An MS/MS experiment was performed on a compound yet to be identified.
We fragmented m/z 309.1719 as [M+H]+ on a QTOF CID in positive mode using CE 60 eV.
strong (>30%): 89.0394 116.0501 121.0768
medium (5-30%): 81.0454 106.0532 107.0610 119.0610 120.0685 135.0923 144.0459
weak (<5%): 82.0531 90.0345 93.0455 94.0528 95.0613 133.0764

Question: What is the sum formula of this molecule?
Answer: C18H20N4O
Question: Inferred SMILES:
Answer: Cc1cc(C#N)ccc1C(=O)N(C)CC1CCn2ccnc2C1
